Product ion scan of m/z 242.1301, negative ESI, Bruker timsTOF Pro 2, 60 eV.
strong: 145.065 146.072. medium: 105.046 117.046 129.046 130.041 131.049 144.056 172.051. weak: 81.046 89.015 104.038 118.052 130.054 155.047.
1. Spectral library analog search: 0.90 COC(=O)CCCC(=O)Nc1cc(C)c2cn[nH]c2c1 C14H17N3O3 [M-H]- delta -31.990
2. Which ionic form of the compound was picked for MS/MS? [M-H]-
3. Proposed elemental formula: C14H17N3O
4. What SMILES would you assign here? Cc1cc(NC(=O)C2CC2(C)C)cc2[nH]ncc12
